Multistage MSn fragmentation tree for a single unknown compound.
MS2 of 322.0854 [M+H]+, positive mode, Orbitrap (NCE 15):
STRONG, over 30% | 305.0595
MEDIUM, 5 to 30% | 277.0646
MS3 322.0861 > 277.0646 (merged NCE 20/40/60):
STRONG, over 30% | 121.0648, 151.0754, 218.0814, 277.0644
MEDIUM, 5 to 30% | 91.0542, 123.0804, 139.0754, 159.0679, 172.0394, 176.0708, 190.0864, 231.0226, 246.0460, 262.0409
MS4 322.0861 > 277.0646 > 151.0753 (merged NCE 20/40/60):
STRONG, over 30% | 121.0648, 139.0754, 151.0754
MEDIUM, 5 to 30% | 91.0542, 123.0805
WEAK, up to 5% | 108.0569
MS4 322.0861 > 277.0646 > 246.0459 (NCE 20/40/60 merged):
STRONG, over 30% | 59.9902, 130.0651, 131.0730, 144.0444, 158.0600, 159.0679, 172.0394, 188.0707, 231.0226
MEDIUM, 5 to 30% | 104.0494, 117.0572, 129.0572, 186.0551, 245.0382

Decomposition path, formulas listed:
C14H16N3O4S+ -(CH3NO)-> C13H13N2O3S+ -(CH3O)-> C12H10N2O2S+
Formula	C14H15N3O4S
Class	Organoheterocyclic compounds > Diazines > Pyrimidines and pyrimidine derivatives
Smiles	COc1ccc(OC)c(-c2cc(=O)[nH]c(=S)n2CC(N)=O)c1
